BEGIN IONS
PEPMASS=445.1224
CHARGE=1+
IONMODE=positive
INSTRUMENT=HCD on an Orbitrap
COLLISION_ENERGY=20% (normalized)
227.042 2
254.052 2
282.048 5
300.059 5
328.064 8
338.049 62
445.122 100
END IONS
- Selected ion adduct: [M+H]+
- Formula: C20H15F3N6O3
- SMILES: CN(C(=O)Cn1cnc2c(nnn2-c2ccc(OC(F)(F)F)cc2)c1=O)c1ccccc1
